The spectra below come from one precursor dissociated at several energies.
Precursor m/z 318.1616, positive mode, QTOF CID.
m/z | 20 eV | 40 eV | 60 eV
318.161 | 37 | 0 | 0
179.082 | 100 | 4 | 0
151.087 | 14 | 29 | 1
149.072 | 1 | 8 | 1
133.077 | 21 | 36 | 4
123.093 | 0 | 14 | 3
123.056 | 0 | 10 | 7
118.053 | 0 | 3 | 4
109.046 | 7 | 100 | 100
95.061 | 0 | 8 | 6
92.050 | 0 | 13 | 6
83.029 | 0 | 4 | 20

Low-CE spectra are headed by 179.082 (C9H11N2O2+); high-CE spectra are headed by 109.046 (C7H6F+).
Q: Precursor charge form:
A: [M+H]+
Q: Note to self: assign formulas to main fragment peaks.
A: 179.082 C9H11N2O2+, 109.046 C7H6F+
Q: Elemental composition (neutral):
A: C17H20FN3O2
Q: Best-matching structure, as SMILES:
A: CN(Cc1ccc(F)cc1)C(=O)c1cn(C)nc1C1CCOC1
